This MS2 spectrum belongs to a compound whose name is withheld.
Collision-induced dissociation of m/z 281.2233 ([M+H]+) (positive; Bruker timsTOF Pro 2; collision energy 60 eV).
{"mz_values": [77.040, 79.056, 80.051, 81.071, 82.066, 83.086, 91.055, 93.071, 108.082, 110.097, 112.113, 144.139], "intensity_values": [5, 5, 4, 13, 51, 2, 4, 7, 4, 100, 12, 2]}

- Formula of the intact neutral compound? C16H28N2O2
- Functional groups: amide, methoxy, secondary amine, piperidine, pyrrolidine
- Can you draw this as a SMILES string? COCCC1CCN(C(=O)C23CCCC2NCC3)CC1
- What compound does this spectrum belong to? rac-1-[(3aR,6aS)-octahydrocyclopenta[b]pyrrole-3a-carbonyl]-4-(2-methoxyethyl)piperidine
